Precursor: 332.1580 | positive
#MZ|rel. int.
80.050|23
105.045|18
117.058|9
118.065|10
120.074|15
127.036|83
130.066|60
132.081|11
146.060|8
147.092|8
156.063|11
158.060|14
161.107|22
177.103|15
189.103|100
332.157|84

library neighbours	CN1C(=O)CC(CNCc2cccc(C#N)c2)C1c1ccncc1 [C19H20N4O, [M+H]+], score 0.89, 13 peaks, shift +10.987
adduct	[M+H]+
candidate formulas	C18H19F2N3O (+3.3 ppm), C9H25N5O6S (-5.5 ppm), C17H27ClFNS (-8.9 ppm); 42 CHNOPSFCl formulas within 10 ppm
formula	C18H19F2N3O
precursor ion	C18H20F2N3O+
fragments	189.103 C11H13N2O+; 177.103 C10H13N2O+; 161.107 C10H13N2+; 158.060 C10H8NO+; 130.066 C9H8N+; 127.036 C7H5F2+; 105.045 C6H5N2+; 80.050 C5H6N+
groups	lactam; secondary amine; benzene ring; pyridine; aryl fluoride
smiles	CN1C(=O)CC(CNCc2cccc(F)c2F)C1c1ccncc1
instrument	Bruker timsTOF Pro 2
collision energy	stepped 20/40/60 eV
ccs	175.3
